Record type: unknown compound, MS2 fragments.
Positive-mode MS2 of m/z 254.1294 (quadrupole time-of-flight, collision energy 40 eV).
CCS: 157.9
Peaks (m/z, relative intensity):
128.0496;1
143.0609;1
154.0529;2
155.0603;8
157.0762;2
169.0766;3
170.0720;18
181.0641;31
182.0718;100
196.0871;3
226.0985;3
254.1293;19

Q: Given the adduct [M+H]+, what is the neutral mass? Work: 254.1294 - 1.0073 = 253.1221 Da.
Taking C15H15N3O from the 11 candidates at 10 ppm (+2.4 ppm error, RDBE 10).
Fragment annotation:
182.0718 C11H8N3+, loss of C4H8O
170.0720 C10H8N3+, loss of C5H8O
155.0603 C10H7N2+, loss of C5H9NO
Output: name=4-(4-hydroxypiperidin-1-yl)quinoline-3-carbonitrile; formula=C15H15N3O; smiles=N#Cc1cnc2ccccc2c1N1CCC(O)CC1
